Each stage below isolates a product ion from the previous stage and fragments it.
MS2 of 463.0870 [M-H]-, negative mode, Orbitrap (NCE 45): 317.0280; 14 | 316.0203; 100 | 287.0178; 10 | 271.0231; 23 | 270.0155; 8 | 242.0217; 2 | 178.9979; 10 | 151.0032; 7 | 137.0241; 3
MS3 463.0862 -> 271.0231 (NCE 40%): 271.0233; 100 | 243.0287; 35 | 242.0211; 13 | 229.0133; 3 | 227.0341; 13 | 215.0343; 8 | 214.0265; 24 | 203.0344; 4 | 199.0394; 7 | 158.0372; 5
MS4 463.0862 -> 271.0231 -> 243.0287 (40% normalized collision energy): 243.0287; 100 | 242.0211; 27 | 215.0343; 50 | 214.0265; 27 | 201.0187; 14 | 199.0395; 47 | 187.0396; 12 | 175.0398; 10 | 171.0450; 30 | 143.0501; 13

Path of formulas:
C21H19O12- -(C7H12O6)-> C14H7O6- -(CO)-> C13H7O5-
formula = C21H20O12
class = Flavonoids / Flavonoid glycosides
np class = Shikimates and Phenylpropanoids / Flavonoids / Flavonols
name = Myricitrin
smiles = CC1OC(Oc2c(-c3cc(O)c(O)c(O)c3)oc3cc(O)cc(O)c3c2=O)C(O)C(O)C1O
